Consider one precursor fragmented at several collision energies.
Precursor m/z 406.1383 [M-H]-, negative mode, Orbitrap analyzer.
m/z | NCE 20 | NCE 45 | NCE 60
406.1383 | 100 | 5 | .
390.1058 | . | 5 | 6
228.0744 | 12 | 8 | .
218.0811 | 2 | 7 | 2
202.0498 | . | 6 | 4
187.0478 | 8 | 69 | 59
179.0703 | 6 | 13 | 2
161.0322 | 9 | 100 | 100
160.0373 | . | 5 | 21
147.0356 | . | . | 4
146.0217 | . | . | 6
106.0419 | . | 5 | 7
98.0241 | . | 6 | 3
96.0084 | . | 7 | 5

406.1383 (C20H19F3N3O3-) dominates at low energy and 161.0322 (C6H4F3N2-) at high energy.
fragments	228.0744 C10H9F3N3-; 187.0478 C8H6F3N2-; 161.0322 C6H4F3N2-; 160.0373 C7H5F3N-
formula	C20H20F3N3O3
name	4-[3-(4-Methoxyphenyl)propanoyl]-1-[2-(trifluoromethyl)pyridin-4-yl]piperazin-2-one
smiles	COc1ccc(CCC(=O)N2CCN(c3ccnc(C(F)(F)F)c3)C(=O)C2)cc1
